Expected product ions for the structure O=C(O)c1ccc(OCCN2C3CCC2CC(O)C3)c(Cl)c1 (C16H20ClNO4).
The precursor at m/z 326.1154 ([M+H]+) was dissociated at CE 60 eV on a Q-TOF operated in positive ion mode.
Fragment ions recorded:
**> 30 %** 68.050,82.065
**5–30 %** 69.057,77.038,80.049,91.054,99.068,110.097
